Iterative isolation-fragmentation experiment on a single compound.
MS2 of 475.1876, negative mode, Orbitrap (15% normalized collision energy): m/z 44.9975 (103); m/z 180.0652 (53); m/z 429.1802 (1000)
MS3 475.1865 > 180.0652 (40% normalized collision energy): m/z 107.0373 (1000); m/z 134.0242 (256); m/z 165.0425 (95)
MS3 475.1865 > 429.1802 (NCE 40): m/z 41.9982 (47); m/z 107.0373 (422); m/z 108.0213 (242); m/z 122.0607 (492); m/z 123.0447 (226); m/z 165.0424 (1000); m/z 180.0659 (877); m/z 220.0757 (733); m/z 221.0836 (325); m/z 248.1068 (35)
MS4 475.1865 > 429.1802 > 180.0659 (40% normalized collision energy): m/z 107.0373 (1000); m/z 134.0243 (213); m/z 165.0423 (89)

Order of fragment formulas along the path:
C27H27N2O6- -(C18H17NO3)-> C9H10NO3-
C27H27N2O6- -(CH2O2)-> C26H25N2O4- -(C17H15NO)-> C9H10NO3-
1. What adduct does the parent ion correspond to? [M+HCOO]-
2. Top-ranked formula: C26H26N2O4
3. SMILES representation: COc1ccc(OCC(=O)NCC(c2ccc(OC)cc2)c2c[nH]c3ccccc23)cc1
